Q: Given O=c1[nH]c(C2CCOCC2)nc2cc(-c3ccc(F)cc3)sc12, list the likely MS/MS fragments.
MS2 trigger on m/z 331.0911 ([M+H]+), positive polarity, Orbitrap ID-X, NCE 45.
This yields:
313.0804	999
301.0805	415
284.0415	333
298.0570	332
285.0493	314
331.0908	203
297.0493	172
287.0648	145
220.0224	108
311.0648	98
272.0539	86
273.0494	73
